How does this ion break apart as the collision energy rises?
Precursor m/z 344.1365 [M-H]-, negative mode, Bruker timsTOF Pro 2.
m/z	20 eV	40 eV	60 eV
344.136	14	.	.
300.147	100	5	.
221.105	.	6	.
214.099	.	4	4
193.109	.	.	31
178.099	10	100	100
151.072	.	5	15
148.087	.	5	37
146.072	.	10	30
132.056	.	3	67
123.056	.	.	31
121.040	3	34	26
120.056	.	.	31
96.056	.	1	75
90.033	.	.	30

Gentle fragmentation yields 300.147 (C15H18N5O2-) as the main ion, while stronger fragmentation makes 178.099 (C9H12N3O-) the main ion.
Molecular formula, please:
C16H19N5O4
Proposed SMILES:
COCc1nc(C2CCCCN2C(=O)c2ccc(C(=O)O)cn2)n[nH]1
Annotated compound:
6-{2-[5-(methoxymethyl)-1H-1,2,4-triazol-3-yl]piperidine-1-carbonyl}pyridine-3-carboxylic acid
